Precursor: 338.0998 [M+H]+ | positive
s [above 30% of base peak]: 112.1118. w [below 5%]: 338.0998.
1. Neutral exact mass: 337.0919
2. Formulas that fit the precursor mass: C13H13F2N7S (+1.2 ppm), C15H19N3O2S2 (+1.9 ppm), C14H24ClNO2S2 (-3.5 ppm), C13H21FNO4PS (+3.6 ppm), C10H11F4N7O2 (+4.4 ppm); 44 CHNOPSFCl formulas within 5 ppm
3. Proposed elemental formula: C15H19N3O2S2
4. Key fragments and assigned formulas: 112.1118 C7H14N+
5. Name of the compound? 2-({5-[(4-methyl-1-piperidinyl)methyl]-1,3,4-oxadiazol-2-yl}sulfanyl)-1-(2-thienyl)ethanone
6. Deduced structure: C(=O)(CSc1nnc(CN2CCC(C)CC2)o1)c1cccs1
7. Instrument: Orbitrap ID-X
8. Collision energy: NCE 20
